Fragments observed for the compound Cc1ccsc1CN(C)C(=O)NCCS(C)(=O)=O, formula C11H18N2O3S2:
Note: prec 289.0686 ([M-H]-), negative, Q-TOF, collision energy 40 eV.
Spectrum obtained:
63.962 (3, O2S-), 77.978 (25, CH2O2S-), 78.986 (12, CH3O2S-), 93.002 (100, C2H5O2S-), 140.054 (4, C7H10NS-)
Ion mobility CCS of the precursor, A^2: 165.9
